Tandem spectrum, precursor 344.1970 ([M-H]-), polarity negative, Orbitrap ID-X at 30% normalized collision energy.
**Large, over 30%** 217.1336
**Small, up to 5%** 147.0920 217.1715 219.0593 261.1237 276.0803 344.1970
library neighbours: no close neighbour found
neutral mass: 345.2052
formula: C19H27N3O3
fragments: 217.1336 C13H17N2O-
smiles: CC(C)C(=O)N1CCCc2ccc(NC(=O)NCC3CCCO3)cc21
